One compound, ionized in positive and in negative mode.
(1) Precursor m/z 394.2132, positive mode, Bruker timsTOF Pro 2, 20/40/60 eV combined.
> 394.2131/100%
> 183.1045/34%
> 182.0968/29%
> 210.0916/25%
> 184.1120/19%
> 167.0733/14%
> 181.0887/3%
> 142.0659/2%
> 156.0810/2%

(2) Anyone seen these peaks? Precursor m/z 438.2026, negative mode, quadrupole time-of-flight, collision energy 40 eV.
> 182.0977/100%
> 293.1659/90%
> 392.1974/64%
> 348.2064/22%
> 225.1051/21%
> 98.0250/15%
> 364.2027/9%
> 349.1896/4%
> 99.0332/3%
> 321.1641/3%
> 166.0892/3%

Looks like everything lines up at 393.2059 from 394.2132 as [M+H]+; 393.2044 from 438.2026 as [M+HCOO]- neutral.
FORMULA: C23H27N3O3
FRAGMENTS: from the [M+H]+ precursor, 210.0916 C14H12NO+; 184.1120 C13H14N+; 183.1045 C13H13N+; 182.0968 C13H12N+; 167.0733 C12H9N+
SMILES: Cc1ccc2nc(C3CC3)cc(C(=O)N3CCC(C4(C)COC(=O)N4)CC3)c2c1
